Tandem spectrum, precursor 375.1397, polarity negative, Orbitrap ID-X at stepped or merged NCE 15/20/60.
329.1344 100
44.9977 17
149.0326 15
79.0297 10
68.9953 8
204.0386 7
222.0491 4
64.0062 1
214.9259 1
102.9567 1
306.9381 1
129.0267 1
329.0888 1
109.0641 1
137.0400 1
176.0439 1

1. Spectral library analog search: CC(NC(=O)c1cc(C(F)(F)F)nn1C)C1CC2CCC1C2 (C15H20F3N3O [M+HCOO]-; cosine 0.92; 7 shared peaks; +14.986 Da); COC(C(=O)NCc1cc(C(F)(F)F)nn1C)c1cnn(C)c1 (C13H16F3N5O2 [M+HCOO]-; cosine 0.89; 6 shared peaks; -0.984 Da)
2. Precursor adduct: [M+HCOO]-
3. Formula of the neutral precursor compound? C13H17F3N6O
4. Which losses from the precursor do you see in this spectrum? CH2O2 (formic acid from the adduct) to 329.1344
5. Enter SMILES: CCc1nn(C)cc1NC(=O)NCc1cc(C(F)(F)F)nn1C
